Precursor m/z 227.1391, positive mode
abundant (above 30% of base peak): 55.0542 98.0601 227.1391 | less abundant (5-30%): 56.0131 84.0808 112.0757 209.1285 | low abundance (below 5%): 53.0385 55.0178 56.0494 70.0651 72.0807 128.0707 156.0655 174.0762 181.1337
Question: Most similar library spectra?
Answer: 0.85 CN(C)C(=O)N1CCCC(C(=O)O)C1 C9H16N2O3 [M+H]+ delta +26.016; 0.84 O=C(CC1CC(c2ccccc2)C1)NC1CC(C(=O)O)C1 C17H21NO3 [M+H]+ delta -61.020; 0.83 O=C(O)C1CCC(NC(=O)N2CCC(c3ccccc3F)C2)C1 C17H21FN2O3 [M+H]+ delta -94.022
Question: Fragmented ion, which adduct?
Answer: [M+H]+
Question: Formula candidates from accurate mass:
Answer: C11H18N2O3 (+0.4 ppm), C9H20F2N2S (+1.3 ppm), C6H19ClN6O (+4.1 ppm), C8H19FN2O4 (-4.7 ppm)
Question: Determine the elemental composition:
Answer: C11H18N2O3
Question: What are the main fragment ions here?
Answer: 209.1285 C11H17N2O2+, 98.0601 C5H8NO+, 55.0542 C4H7+
Question: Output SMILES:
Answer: O=C(O)C1CCCN(C(=O)N2CCCC2)C1
Question: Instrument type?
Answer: Orbitrap ID-X
Question: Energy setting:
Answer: stepped or merged NCE 20/30/60
